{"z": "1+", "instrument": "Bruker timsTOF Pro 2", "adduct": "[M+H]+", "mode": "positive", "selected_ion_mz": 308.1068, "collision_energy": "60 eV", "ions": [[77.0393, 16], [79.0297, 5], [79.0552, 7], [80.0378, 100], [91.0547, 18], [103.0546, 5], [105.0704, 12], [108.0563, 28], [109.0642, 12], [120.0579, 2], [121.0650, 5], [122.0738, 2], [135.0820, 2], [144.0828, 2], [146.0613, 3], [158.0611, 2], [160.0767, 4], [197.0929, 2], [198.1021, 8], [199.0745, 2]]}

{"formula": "C14H17N3O3S", "smiles": "COc1cc(C)cc(C)c1S(=O)(=O)N(C)c1cnccn1"}
